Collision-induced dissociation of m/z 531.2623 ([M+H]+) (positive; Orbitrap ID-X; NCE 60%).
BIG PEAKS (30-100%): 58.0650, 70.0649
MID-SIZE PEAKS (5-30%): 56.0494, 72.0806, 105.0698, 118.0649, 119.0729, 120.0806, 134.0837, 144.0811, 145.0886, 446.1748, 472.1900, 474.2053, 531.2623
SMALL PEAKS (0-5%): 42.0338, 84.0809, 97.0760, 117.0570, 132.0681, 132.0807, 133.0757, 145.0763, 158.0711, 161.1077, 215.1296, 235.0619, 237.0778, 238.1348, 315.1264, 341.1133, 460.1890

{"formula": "C31H30N8O", "class": "Organoheterocyclic compounds > Diazinanes > Piperazines", "smiles": "Cc1cccc(C)c1-n1c(=O)c2cnc(Nc3ccc(N4CCN(C)CC4)cc3)nc2n2c3ccccc3nc12", "name": "Lck Inhibitor"}
